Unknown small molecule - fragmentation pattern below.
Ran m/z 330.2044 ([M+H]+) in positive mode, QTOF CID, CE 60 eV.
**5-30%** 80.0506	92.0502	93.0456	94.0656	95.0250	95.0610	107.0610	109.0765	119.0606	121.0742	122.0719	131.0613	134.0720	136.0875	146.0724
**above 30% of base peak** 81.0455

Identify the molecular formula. C16H23N7O
What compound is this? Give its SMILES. c1cc(C2OCCC2NCc2nnnn2C2CC2)n(CC2CC2)n1
